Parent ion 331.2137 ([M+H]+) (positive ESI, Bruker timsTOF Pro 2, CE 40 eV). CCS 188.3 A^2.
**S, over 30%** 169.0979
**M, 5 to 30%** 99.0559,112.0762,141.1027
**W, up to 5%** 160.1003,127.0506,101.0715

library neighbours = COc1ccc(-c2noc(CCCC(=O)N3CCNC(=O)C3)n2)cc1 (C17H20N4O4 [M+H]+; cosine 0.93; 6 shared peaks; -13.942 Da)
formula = C18H26N4O2
smiles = c1(N2CCN(CCCC(=O)N3CCNC(=O)C3)CC2)ccccc1
